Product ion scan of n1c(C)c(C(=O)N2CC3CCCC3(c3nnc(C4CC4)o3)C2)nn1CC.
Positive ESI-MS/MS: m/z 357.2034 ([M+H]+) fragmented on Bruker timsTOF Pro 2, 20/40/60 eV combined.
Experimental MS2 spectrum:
short [≤ 5 %]: m/z 218.130 [C12H16N3O+]
medium [5–30 %]: m/z 246.125 [C13H16N3O2+], 110.035 [C4H4N3O+]
tall [> 30 %]: m/z 357.204 [C18H25N6O2+], 138.067 [C6H8N3O+]
Collision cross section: 188.5
